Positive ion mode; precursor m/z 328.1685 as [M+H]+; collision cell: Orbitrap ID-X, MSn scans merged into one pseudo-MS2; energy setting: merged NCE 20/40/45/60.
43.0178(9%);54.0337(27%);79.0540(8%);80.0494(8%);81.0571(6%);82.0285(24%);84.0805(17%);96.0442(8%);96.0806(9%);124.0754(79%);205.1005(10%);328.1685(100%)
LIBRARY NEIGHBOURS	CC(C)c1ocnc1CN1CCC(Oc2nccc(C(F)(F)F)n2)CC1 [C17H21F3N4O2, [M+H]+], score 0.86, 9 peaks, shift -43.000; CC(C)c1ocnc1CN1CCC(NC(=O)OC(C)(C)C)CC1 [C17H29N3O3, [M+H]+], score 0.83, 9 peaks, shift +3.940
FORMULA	C15H25N3O3S
DIAGNOSTIC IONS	84.0805 = tetrahydropyridinium (piperidine type)
SMILES	CC(C)c1ocnc1CN1CCCC(NS(=O)(=O)C2CC2)C1
